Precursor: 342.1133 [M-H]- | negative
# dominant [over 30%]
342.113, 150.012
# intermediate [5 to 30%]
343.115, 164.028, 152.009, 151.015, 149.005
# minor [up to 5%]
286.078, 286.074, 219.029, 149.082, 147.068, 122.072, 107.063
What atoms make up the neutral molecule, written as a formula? C17H18ClN5O
Annotated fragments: 150.012 C8H5ClN-; 149.005 C8H4ClN-
Total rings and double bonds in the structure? 11
Compound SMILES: Cn1cnnc1C1CCN(C(=O)c2[nH]c3ccccc3c2Cl)CC1
Which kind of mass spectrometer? Bruker timsTOF Pro 2
Which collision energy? 40 eV
Collision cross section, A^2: 181.0
